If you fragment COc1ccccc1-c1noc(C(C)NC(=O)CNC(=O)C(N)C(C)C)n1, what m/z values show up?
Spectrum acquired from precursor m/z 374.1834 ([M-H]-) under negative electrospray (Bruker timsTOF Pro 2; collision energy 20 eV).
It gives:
85.041/0.18 <C3H5N2O->|112.028/0.02|113.033/0.02|124.054/0.04|125.035/0.11 <C5H5N2O2->|155.083/0.48 <C7H11N2O2->|172.110/0.33 <C7H14N3O2->|198.124/0.15 <C9H16N3O2->|223.120/1.00 <C10H15N4O2->|241.131/0.62|374.184/0.56 <C18H24N5O4->
